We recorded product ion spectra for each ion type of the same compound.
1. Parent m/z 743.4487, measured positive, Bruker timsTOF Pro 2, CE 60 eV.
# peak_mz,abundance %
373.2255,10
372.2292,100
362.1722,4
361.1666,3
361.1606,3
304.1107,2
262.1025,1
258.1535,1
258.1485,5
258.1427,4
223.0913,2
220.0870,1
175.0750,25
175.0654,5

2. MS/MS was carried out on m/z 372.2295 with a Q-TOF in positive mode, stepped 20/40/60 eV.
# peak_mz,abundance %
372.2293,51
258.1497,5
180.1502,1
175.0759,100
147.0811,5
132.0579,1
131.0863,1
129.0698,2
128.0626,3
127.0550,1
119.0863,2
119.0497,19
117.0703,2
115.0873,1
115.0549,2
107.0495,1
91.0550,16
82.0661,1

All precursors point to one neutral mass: 371.2207 from 743.4487 as [2M+H]+, 371.2222 from 372.2295 as [M+H]+.
1. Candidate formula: C21H29N3O3
2. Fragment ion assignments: from the [2M+H]+ precursor, 372.2292 C21H30N3O3+, 258.1485 C16H20NO2+, 175.0750 C11H11O2+
3. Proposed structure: CCN1CCN(C2CCN(C(=O)c3cccc(C4CCOC4)c3)CC2)C1=O
4. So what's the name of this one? 1-ethyl-3-{1-[3-(oxolan-3-yl)benzoyl]piperidin-4-yl}imidazolidin-2-one
